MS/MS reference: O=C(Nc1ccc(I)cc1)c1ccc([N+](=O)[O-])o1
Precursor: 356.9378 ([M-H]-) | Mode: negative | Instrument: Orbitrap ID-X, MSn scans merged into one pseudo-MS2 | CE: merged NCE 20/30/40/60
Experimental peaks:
mz;I;ion
41.9983;0.07;CNO-
45.9932;1.00;NO2-
65.0030;0.42;C4HO-
82.0056;0.04;C4H2O2-
112.0035;0.64;C4H2NO3-
126.9049;0.23;I-
309.9356;0.05;C11H5INO2-
356.9361;0.26;C11H6IN2O4-
